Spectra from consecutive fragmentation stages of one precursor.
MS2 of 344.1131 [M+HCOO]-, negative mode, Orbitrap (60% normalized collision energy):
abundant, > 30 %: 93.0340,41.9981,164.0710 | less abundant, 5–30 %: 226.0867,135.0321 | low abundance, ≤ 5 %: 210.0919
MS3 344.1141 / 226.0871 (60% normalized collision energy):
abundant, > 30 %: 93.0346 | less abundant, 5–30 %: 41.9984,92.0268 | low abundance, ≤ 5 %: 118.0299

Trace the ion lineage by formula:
C18H18NO6-, minus C4H6O4 gives C14H12NO2-
Formula: C17H17NO4
Smiles: CCOc1ccc(C(=O)NCc2cccc(C(=O)O)c2)cc1
